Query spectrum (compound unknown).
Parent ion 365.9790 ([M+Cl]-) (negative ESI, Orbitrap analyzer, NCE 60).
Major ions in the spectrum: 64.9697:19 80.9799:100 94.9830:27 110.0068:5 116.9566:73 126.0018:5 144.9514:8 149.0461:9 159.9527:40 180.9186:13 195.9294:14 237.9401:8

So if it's [M+Cl]-, the molecule itself is 365.9790 - 34.9694 = 331.0096 Da.
Of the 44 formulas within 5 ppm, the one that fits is C13H14ClNO3S2 (-2.3 ppm, RDBE 7).
Main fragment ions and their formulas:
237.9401 C6H5ClNO3S2-, loss of C7H9Cl
195.9294 C4H3ClNO2S2-, loss of C9H11ClO
180.9186 C4H2ClO2S2-, loss of C9H12ClNO
159.9527 C4H2NO2S2-, loss of C9H12Cl2O
116.9566 C4H2ClS-, loss of C9H12ClNO3S
80.9799 C4HS-, loss of C9H13Cl2NO3S
64.9697 HO2S-, loss of C13H13Cl2NOS
The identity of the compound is O=S(=O)(NCC(O)Cc1ccccc1)c1ccc(Cl)s1, formula C13H14ClNO3S2.
